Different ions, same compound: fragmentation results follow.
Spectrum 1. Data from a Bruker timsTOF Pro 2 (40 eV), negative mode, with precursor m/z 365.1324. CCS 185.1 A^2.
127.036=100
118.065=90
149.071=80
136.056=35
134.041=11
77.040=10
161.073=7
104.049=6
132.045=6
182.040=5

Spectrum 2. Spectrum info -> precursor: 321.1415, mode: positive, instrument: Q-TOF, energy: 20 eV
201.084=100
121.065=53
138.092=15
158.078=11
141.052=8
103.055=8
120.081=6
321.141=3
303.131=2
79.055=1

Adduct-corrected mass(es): 320.1342 from 365.1324 as [M+HCOO]-, 320.1342 from 321.1415 as [M+H]+.
{"formula": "C17H18F2N2O2", "fragments": "from the [M+H]+ precursor, 201.084 C9H11F2N2O+; 158.078 C8H10F2N+; 141.052 C8H7F2+; 138.092 C8H12NO+; 121.065 C8H9O+", "smiles": "O=C(NCCc1cc(F)ccc1F)NC(CO)c1ccccc1"}
